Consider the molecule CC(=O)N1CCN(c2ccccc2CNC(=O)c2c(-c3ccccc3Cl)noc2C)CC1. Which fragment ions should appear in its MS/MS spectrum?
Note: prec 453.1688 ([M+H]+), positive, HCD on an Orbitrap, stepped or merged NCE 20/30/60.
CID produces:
(453.169,12) "C24H26ClN4O3+"
(220.016,21) "C11H7ClNO2+"
(217.134,100) "C13H17N2O+"
(205.134,61) "C12H17N2O+"
(178.005,40) "C9H5ClNO+"
(175.123,33) "C11H15N2+"
(174.115,32) "C11H14N2+"
(163.123,15) "C10H15N2+"
(162.091,6)
(158.096,3) "C11H12N+"
(150.010,4) "C8H5ClN+"
(147.092,5) "C9H11N2+"
(146.096,24) "C10H12N+"
(132.081,5) "C9H10N+"
(131.073,2) "C9H9N+"
(120.081,29) "C8H10N+"
(118.065,5) "C8H8N+"
(112.076,10) "C6H10NO+"
(56.049,17) "C3H6N+"
(43.018,4) "C2H3O+"
